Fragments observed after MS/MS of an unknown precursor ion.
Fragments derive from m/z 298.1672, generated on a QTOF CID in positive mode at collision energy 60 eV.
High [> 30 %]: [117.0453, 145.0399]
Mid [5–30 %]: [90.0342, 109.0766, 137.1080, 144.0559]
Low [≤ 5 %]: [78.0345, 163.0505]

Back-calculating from [M+H]+, 298.1672 - 1.0073 yields a neutral mass of 297.1599 Da.
Note: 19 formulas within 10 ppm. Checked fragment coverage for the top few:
C8H21ClFN9 +2.3 ppm, 51%
C16H19N5O +3.2 ppm, 100%
C8H23N7O3S +5.4 ppm, 63%
C11H19F4N5 +7.6 ppm, 58%
C16H19N5O (+3.2 ppm, RDBE 10) gives the best fit to the product ions.
Can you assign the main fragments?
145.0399 C8H5N2O+, loss of C8H15N3
144.0559 C8H6N3+, loss of C8H14N2O
137.1080 C8H13N2+, loss of C8H7N3O
117.0453 C7H5N2+, loss of C9H15N3O
109.0766 C6H9N2+, loss of C10H11N3O
90.0342 C6H4N+, loss of C10H16N4O
All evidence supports C16H19N5O with the connectivity Cc1cc(C)n(CCCNC(=O)c2cn3ccccc3n2)n1.
